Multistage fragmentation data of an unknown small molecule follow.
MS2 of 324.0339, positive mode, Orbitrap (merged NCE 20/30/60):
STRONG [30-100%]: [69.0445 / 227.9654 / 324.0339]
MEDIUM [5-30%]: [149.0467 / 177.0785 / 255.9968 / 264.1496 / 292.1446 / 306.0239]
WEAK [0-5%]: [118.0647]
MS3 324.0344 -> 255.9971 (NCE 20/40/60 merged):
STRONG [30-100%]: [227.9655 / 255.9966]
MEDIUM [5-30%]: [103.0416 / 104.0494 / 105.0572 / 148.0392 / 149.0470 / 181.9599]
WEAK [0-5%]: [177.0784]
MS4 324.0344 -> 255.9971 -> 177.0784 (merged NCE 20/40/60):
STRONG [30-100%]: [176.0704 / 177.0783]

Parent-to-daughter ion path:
C13H15BrN3O2+ -(C3H4N2)-> C10H11BrNO2+ -(Br)-> C10H11NO2+
What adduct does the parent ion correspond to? [M+H]+. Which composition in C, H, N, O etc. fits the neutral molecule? C13H14BrN3O2. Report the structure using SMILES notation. O=C(O)c1cc(Br)cc(NCCCn2ccnc2)c1.
